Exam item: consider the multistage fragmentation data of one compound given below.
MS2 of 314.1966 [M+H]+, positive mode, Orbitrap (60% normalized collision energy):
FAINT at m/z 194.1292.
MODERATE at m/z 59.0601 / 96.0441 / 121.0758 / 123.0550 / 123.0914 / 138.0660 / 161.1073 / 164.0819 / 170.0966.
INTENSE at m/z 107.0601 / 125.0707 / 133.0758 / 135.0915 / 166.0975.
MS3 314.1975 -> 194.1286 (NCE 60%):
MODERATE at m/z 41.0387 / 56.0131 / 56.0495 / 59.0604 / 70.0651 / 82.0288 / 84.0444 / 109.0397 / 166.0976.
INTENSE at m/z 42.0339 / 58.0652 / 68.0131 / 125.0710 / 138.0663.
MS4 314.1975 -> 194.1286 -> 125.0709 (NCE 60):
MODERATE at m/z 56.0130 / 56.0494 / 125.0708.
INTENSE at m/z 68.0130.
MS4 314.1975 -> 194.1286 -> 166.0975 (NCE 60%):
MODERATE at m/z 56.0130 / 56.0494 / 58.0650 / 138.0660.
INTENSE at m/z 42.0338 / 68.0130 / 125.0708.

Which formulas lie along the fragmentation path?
C17H24N5O+ -(C7H8N2)-> C10H16N3O+ -(C4H7N)-> C6H9N2O+
C17H24N5O+ -(C7H8N2)-> C10H16N3O+ -(C2H4)-> C8H12N3O+
Which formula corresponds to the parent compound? C17H23N5O
Annotation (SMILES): CCOc1cc(N2CCCN(c3ccccn3)CC2)nc(C)n1
Identify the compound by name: 1-(6-ethoxy-2-methylpyrimidin-4-yl)-4-(pyridin-2-yl)-1,4-diazepane
